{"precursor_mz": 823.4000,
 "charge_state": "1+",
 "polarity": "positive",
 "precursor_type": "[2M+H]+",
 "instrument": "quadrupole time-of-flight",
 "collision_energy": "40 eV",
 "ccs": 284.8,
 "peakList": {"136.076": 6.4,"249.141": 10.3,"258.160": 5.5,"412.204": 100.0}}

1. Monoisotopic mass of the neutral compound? 411.1958
2. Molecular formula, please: C23H26FN3O3
3. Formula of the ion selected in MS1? C46H53F2N6O6+
4. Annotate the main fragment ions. 258.160 C15H20N3O+, 136.076 C8H10NO+
5. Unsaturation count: 12
6. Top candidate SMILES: COc1ccccc1N1CCC(N2CCN(C(=O)c3ccc(C)c(F)c3)CC2)C1=O
